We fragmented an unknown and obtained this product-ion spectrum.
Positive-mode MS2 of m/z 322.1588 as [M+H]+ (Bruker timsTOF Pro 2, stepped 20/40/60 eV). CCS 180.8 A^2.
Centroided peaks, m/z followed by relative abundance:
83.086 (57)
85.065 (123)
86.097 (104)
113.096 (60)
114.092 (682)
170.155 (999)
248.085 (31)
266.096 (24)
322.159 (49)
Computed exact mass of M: 321.1511. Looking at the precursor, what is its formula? C16H24N3O2S+. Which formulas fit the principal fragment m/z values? 170.155 C10H20NO+; 114.092 C6H12NO+; 113.096 C7H13O+; 86.097 C5H12N+; 85.065 C5H9O+. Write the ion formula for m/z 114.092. C6H12NO+. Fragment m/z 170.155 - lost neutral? C6H4N2OS. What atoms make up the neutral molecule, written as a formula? C16H23N3O2S. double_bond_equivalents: 7. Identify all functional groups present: tertiary amine, thiophene. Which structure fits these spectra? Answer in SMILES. CCN(Cc1nc(-c2ccsc2)no1)C1CCOC(C)(C)C1.
